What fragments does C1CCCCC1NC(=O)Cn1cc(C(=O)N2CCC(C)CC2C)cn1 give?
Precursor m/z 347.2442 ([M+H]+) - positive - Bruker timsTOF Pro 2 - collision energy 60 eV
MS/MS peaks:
m/z 234.1240 [15] "C12H16N3O2+" | 152.0464 [100] "C6H6N3O2+" | 134.0359 [11] "C6H4N3O+" | 124.0514 [12] "C5H6N3O+" | 112.1132 [14] "C7H14N+" | 97.0404 [35] "C4H5N2O+" | 95.0249 [94] "C4H3N2O+" | 94.0406 [16] "C4H4N3+"
CCS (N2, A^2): 194.9
